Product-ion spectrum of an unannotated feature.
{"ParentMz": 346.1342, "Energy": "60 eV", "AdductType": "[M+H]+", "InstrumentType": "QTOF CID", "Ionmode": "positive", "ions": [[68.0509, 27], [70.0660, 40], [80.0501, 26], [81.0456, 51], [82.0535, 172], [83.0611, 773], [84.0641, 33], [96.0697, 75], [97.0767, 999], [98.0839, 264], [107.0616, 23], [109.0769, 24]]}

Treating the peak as [M+H]+ leaves a neutral of 346.1342 - 1.0073 = 345.1269 Da.
formula_candidates=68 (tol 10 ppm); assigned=C16H19N5O2S; error=+2.8 ppm; rdbe=10
Here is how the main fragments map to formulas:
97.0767 C5H9N2+, loss of C11H11N3O2S
96.0697 C5H8N2+, loss of C11H12N3O2S
83.0611 C4H7N2+, loss of C12H13N3O2S
82.0535 C4H6N2+, loss of C12H14N3O2S
81.0456 C4H5N2+, loss of C12H15N3O2S
70.0660 C4H8N+, loss of C12H12N4O2S
Candidate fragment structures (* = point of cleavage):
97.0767 *C1CN(*)CCN1C
83.0611 *c1nccn1C
82.0535 *c1nccn1C
81.0456 *c1nccn1C
We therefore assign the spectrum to CN1CCN(S(=O)(=O)c2cccc(C#N)c2)CC1c1nccn1C, a compound of formula C16H19N5O2S.
